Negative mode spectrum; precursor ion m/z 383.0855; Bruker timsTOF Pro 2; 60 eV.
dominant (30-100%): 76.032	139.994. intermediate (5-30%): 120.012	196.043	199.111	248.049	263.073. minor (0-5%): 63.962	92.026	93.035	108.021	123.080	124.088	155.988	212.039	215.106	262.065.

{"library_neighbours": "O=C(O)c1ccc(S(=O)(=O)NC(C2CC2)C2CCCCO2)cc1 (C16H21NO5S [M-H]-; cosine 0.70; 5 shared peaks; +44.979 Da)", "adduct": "[M-H]-", "formula": "C15H20N4O4S2", "name": "N1-cyclopropyl-N4-[3-(propan-2-yl)-1H-pyrazol-5-yl]benzene-1,4-disulfonamide", "smiles": "CC(C)c1cc(NS(=O)(=O)c2ccc(S(=O)(=O)NC3CC3)cc2)[nH]n1"}
